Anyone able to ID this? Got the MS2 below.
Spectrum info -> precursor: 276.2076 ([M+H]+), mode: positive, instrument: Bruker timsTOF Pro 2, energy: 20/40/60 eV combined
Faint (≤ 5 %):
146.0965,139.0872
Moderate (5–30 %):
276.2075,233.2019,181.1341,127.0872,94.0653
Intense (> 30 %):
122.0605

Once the [M+H]+ adduct is accounted for, M = 276.2076 - 1.0073 = 275.2003 Da.
5 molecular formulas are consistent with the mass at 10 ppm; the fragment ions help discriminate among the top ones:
C16H25N3O +2.0 ppm, 100%
C13H26FN3O2 -2.1 ppm, 4%
C9H22FN9 +7.6 ppm, 8%
Record: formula C16H25N3O; mass accuracy +2.0 ppm; RDBE 6; chosen by fragment support.
Key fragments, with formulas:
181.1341 C10H17N2O+, loss of C6H9N
127.0872 C6H11N2O+, loss of C10H15N
122.0605 C7H8NO+, loss of C9H18N2
94.0653 C6H8N+, loss of C10H18N2O
Identified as N-(cyclopropylmethyl)-1-(1,5-dimethyl-1H-pyrrole-2-carbonyl)piperidin-4-amine (C16H25N3O); SMILES: Cc1ccc(C(=O)N2CCC(NCC3CC3)CC2)n1C
